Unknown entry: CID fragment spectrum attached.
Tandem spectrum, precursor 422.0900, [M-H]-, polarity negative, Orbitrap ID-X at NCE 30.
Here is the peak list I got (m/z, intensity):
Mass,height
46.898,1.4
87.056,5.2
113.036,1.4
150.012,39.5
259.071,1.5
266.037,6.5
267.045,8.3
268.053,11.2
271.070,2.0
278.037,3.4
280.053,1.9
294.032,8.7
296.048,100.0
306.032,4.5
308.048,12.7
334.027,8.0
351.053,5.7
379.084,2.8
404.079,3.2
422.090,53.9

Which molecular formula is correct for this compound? C22H18ClN3O4. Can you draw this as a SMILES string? CN1CC(=O)N2C(Cc3cc4c(cc3C2c2c[nH]c3ccc(Cl)cc23)OCO4)C1=O.
